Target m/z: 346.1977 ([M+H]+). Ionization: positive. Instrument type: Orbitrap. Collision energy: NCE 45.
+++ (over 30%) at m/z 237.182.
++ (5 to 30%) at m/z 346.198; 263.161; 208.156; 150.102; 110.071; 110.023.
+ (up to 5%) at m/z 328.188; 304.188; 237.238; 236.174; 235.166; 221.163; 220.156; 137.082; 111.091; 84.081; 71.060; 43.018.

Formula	C16H23N7O2
Smiles	Cc1oncc1C(=O)NCc1nc(N(C)C)nc(N2CCCCC2)n1
